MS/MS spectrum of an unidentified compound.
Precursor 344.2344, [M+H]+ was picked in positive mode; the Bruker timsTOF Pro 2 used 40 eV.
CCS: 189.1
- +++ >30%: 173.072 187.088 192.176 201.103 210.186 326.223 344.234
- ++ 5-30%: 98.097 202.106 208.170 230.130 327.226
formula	C20H29N3O2
smiles	O=c1[nH]c2ccccc2n1C1CCN(CC(O)CC2CCCC2)CC1
